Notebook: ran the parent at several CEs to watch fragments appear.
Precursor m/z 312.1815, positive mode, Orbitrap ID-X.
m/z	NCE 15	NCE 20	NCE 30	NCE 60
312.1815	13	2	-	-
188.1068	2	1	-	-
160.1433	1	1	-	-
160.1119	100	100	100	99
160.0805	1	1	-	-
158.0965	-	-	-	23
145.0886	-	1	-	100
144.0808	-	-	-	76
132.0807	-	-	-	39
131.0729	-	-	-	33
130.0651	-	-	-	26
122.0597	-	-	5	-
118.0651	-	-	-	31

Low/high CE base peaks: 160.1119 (C11H14N+) / 145.0886 (C10H11N+).
Q: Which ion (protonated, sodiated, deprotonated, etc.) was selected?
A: [M+H]+
Q: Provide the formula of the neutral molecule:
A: C17H21N5O
Q: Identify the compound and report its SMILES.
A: c1(C2(C(=O)N3CC(n4cncn4)C3)CC2)ccc(N(C)C)cc1
